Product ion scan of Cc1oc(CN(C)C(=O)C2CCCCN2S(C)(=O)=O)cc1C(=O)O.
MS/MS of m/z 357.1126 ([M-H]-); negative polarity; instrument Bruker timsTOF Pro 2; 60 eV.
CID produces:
[63.9627,31];[78.9860,100];[124.0769,20];[141.1031,11];[164.0594,16];[166.0749,7];[179.0820,3];[188.0405,4]
